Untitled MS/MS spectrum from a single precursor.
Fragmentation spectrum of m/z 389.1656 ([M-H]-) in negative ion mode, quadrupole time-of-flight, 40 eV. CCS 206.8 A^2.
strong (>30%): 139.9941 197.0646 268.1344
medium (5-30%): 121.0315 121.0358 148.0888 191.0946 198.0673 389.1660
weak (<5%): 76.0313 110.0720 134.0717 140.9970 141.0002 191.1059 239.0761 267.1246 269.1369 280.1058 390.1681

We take [M-H]-, so the intact neutral weighs 389.1656 + 1.0073 = 390.1729 Da.
10 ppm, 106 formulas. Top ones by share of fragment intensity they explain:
C19H26N4O3S +0.8 ppm, 98%
C12H26N10OS2 -1.0 ppm, 92%
C16H27FN4O4S -2.1 ppm, 94%
C14H27ClN8OS +3.0 ppm, 92%
C13H27N8O2PS +3.5 ppm, 92%
With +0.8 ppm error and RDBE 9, C19H26N4O3S fits the fragments better than the alternatives.
Working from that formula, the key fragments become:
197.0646 C10H13O2S-, loss of C9H12N4O
191.0946 C9H11N4O-, loss of C10H14O2S
148.0888 C8H10N3-, loss of C11H15NO3S
134.0717 C7H8N3-, loss of C12H17NO3S
121.0315 C4H9O2S-, loss of C15H16N4O
Pieces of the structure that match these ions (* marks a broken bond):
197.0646 *c1ccc(S(=O)(=O)CCCC)cc1
191.0946 *C(=O)NC1CCc2nc(CC)nn2C1
148.0888 *C1CCc2nc(CC)nn2C1
134.0717 *Cc1nc2n(n1)CC(*)CC2
Name: 4-(butane-1-sulfonyl)-N-{2-ethyl-5H,6H,7H,8H-[1,2,4]triazolo[1,5-a]pyridin-6-yl}benzamide; Formula: C19H26N4O3S; SMILES: CCCCS(=O)(=O)c1ccc(C(=O)NC2CCc3nc(CC)nn3C2)cc1
